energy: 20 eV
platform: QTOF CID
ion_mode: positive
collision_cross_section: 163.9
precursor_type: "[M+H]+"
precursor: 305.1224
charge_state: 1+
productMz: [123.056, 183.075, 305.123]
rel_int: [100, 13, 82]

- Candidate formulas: C12H15F3N4O2 (+1.4 ppm), C12H23F3OS2 (+2.9 ppm), C10H20N6OS2 (+3.7 ppm), C14H24O3S2 (-5.1 ppm); 42 CHNOPSFCl formulas within 10 ppm
- Molecular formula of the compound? C12H15F3N4O2
- What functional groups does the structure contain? amide, pyrrolidine, pyrazole, trifluoromethyl
- Enter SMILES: CCc1cc(C(=O)N2CC(C(N)=O)C(C(F)(F)F)C2)[nH]n1
